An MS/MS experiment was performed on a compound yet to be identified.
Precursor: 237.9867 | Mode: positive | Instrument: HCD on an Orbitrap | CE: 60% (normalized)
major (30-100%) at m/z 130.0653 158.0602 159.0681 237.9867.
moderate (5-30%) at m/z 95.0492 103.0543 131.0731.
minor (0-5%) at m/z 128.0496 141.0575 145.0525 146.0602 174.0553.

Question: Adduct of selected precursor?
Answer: [M+H]+
Question: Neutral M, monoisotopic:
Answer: 236.9789
Question: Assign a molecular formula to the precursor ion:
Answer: C10H9BrNO+
Question: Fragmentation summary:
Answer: 159.0681 C10H9NO+, 158.0602 C10H8NO+, 131.0731 C9H9N+, 130.0653 C9H8N+, 128.0496 C9H6N+
Question: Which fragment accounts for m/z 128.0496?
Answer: C9H6N+
Question: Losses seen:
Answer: Br (a bromine radical) to 159.0681; BrH (hydrogen bromide) to 158.0602
Question: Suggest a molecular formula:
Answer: C10H8BrNO
Question: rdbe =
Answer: 7
Question: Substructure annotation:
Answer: phenol; benzene ring; pyridine; aryl bromide
Question: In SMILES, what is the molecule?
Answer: Cc1cc(Br)c(O)c2ncccc12
Question: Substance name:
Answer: Tilbroquinol
